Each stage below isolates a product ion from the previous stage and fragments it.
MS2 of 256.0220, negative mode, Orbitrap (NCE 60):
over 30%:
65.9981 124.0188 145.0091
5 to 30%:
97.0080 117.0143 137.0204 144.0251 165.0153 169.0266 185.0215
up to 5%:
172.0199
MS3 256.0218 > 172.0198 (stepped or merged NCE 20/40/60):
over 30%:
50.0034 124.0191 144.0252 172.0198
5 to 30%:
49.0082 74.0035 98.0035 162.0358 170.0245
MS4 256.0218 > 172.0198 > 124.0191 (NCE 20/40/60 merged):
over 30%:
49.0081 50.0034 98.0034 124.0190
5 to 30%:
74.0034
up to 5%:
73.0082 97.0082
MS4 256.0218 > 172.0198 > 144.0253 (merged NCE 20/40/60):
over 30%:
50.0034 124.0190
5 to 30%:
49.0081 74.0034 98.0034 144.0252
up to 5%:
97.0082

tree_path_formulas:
C11H5F3NO3- -(CH2F2O2)-> C10H3FNO- -(CHFO)-> C9H2N-
C11H5F3NO3- -(CH2F2O2)-> C10H3FNO- -(CO)-> C9H3FN-
Q: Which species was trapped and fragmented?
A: [M-H]-
Q: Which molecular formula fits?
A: C11H6F3NO3
Q: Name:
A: 5-[2-(trifluoromethyl)phenyl]-1,2-oxazole-4-carboxylic acid
Q: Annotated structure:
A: O=C(O)c1cnoc1-c1ccccc1C(F)(F)F
